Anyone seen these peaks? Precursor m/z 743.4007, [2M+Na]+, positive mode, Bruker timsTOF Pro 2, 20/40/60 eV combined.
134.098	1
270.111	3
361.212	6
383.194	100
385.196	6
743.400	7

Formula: C20H28N2O4
Smiles: CCCC(CNC(=O)C1CCC(=O)N(c2ccc(C)c(C)c2)C1)C(=O)O
